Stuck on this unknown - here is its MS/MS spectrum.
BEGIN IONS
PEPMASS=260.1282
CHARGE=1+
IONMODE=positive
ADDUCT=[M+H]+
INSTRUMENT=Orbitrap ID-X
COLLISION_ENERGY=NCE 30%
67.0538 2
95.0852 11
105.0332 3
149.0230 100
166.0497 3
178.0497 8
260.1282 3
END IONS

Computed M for [M+H]+: 260.1282 - 1.0073 = 259.1209
Candidates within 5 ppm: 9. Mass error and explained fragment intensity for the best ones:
C6H19FN5O3P -0.1 ppm, 11%
C15H17NO3 +0.3 ppm, 100%
C13H19F2NS +1.1 ppm, 98%
C8H17N7OS -2.3 ppm, 19%
C9H18N5O2P +4.3 ppm, 12%
m/z 105.0332 fits C7H5O+ from C15H17NO3 but has no sub-formula in C13H19F2NS.
Best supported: C15H17NO3, mass error +0.3 ppm, RDBE 8.
Identify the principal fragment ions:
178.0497 C9H8NO3+, loss of C6H10
149.0230 C8H5O3+, loss of C7H13N
95.0852 C7H11+, loss of C8H7NO3
Assigned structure CC1(C)C2CN(C(=O)c3ccc(C(=O)O)cc3)CC21; molecular formula C15H17NO3.
